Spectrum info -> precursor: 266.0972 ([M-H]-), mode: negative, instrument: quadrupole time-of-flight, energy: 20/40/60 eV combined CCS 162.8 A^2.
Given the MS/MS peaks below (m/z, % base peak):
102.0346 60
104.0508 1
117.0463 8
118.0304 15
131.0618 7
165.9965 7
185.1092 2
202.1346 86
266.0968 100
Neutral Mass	267.1041
Precursor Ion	C12H16N3O2S-
Fragments	165.9965 C7H4NO2S-; 102.0346 C7H4N-
Formula	C12H17N3O2S
Rdbe	6
Groups	primary amine, nitrile, sulfonamide, benzene ring
Name	N-(2-aminopentyl)-4-cyanobenzene-1-sulfonamide
Smiles	CCCC(N)CNS(=O)(=O)c1ccc(C#N)cc1
